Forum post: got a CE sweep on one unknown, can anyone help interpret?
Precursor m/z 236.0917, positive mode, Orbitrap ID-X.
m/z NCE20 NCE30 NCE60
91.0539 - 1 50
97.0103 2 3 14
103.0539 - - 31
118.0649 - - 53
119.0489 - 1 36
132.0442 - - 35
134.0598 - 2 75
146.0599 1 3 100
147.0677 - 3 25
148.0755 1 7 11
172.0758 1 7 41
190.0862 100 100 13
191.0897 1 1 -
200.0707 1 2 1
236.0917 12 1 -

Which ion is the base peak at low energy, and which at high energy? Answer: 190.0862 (C11H12NO2+) and 146.0599 (C9H8NO+), respectively.
Ionized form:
[M+H]+
Propose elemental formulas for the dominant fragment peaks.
190.0862 C11H12NO2+; 172.0758 C11H10NO+; 148.0755 C9H10NO+; 147.0677 C9H9NO+; 146.0599 C9H8NO+; 134.0598 C8H8NO+; 132.0442 C8H6NO+; 119.0489 C8H7O+
Q: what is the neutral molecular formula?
C12H13NO4
Inferred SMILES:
CC(O)(CN1Cc2ccccc2C1=O)C(=O)O
